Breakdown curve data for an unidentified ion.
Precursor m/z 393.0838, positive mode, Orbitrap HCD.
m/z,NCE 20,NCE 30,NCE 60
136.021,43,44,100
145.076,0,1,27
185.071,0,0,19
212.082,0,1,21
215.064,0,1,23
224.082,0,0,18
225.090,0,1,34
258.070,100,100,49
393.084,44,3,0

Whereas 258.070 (C13H12N3OS+) is the most intense fragment under gentle conditions, 136.021 (C7H6NS+) prevails under harsh ones.
Question: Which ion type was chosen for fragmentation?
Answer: [M+H]+
Question: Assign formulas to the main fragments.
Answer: 258.070 C13H12N3OS+; 225.090 C13H11N3O+; 224.082 C13H10N3O+; 215.064 C12H11N2S+; 212.082 C12H10N3O+; 136.021 C7H6NS+
Question: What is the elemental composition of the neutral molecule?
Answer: C20H16N4OS2
Question: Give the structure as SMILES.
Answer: Cc1ccccc1-n1nc2c(c1NC(=O)c1nc3ccccc3s1)CSC2
